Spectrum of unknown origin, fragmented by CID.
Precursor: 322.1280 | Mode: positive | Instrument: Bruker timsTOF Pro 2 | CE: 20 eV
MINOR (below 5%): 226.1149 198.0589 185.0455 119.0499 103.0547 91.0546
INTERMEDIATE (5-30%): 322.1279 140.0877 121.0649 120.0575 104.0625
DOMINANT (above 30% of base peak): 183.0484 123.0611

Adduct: [M+H]+
Formula: C17H20FNO2S
Smiles: Cc1ccc(CNC(CS(C)(=O)=O)c2ccccc2)cc1F
Name: [(3-fluoro-4-methylphenyl)methyl](2-methanesulfonyl-1-phenylethyl)amine
